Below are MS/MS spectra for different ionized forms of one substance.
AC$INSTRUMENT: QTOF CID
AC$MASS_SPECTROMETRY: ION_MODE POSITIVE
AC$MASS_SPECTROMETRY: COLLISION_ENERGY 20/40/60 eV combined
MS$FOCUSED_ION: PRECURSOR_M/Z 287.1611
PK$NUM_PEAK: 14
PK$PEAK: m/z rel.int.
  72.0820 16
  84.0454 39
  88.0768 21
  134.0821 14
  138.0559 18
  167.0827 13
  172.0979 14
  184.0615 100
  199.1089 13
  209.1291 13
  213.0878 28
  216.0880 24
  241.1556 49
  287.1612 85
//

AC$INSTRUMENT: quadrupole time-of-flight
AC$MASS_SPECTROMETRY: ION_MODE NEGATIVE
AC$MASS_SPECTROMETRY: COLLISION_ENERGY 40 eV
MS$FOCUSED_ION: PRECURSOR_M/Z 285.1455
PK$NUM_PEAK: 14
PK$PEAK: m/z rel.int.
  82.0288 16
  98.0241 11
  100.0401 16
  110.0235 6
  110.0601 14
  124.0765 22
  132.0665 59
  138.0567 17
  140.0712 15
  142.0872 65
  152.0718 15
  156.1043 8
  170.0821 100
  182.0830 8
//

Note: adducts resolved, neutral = 286.1538 from 287.1611 as [M+H]+, 286.1528 from 285.1455 as [M-H]-.
{"formula": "C13H22N2O5", "fragments": "from the [M-H]- precursor, 170.0821 C8H12NO3-, 142.0872 C7H12NO2-, 138.0567 C7H8NO2-, 132.0665 C5H10NO3-, 124.0765 C7H10NO-", "smiles": "COCCC(NC(=O)C1CC(=O)N(C(C)C)C1)C(=O)O"}
